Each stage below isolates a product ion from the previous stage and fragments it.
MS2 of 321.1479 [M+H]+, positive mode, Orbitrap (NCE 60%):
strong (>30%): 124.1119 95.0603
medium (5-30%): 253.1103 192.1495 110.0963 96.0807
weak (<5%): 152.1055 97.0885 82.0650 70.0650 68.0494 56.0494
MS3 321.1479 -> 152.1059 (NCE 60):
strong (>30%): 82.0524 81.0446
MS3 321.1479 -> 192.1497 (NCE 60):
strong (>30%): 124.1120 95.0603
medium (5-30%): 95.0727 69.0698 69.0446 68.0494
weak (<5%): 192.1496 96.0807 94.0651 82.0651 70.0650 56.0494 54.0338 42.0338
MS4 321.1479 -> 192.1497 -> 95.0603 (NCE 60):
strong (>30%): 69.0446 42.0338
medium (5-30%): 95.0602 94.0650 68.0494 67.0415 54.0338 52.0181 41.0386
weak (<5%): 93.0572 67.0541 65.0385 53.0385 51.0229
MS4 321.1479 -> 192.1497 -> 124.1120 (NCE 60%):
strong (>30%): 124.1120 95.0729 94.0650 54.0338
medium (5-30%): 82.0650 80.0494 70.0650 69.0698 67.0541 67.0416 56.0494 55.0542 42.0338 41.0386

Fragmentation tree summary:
C16H22ClN4O+ -(C5H4ClNO)-> C11H18N3+ -(C6H11N)-> C5H7N2+
C16H22ClN4O+ -(C5H4ClNO)-> C11H18N3+ -(C3H4N2)-> C8H14N+
{"formula": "C16H21ClN4O", "smiles": "Clc1cnccc1OCC1CCN(CCn2cccn2)CC1"}
